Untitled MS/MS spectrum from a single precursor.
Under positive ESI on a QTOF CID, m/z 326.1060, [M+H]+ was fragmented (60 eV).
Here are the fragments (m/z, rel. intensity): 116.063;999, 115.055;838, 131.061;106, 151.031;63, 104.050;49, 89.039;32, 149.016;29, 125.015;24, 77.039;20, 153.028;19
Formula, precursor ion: C18H17ClN3O+
What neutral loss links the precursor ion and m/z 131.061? C10H10ClNO
Diagnostic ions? 125.015 = chlorobenzyl
Formula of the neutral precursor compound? C18H16ClN3O
Which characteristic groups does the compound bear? amide; benzene ring; imidazole; aryl chloride
Resolved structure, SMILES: O=C(NCc1nc2ccccc2[nH]1)C1(c2ccc(Cl)cc2)CC1
